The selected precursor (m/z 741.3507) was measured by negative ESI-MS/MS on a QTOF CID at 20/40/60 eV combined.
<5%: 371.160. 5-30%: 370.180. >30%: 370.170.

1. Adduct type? [2M-H]-
2. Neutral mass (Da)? 371.1780
3. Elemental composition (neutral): C19H25N5OS
4. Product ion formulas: 370.170 C19H24N5OS-
